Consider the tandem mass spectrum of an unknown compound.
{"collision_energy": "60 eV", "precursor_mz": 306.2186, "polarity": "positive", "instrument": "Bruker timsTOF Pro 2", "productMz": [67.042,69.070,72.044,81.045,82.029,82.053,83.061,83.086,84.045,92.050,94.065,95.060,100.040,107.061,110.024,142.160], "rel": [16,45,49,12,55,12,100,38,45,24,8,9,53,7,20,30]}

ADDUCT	[M+H]+
NEUTRAL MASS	305.2103
PRECURSOR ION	C17H28N3O2+
FRAGMENTS	83.061 C4H7N2+, 82.029 C4H4NO+, 72.044 C3H6NO+
FORMULA	C17H27N3O2
RDBE	6
GROUPS	amide; piperidine
SMILES	CC(C)CC1CCCCN1C(=O)CCc1nc(C2CC2)no1
